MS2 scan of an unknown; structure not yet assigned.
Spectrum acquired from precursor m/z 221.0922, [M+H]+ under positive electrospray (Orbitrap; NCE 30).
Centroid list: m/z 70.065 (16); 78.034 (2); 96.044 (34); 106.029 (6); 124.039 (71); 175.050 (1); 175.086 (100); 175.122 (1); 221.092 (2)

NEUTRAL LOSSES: CH2O2 (formic acid (or H2O + CO)) to 175.086
FORMULA: C11H12N2O3
SMILES: N1(C(=O)c2ccccn2)CCCC1C(=O)O
